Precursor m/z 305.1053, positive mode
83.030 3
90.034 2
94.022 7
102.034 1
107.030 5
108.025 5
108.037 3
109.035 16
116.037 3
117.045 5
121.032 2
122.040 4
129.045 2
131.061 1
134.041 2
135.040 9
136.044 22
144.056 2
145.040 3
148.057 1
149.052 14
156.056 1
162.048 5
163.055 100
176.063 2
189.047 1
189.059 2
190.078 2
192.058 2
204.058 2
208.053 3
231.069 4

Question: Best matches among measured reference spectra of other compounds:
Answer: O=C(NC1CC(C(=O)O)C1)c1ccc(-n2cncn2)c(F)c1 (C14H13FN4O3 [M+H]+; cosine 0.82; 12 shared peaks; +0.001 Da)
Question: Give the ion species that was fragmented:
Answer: [M+H]+
Question: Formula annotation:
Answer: C14H13FN4O3
Question: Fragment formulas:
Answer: 231.069 C11H8FN4O+; 162.048 C8H5FN3+; 107.030 C7H4F+; 94.022 C6H3F+
Question: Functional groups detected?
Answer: carboxylic acid; amide; benzene ring; aryl fluoride
Question: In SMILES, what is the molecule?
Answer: O=C(O)CN(C(=O)c1ccc(-n2cncn2)c(F)c1)C1CC1
Question: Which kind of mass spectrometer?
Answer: Bruker timsTOF Pro 2
Question: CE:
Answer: 60 eV
Question: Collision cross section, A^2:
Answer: 176.8
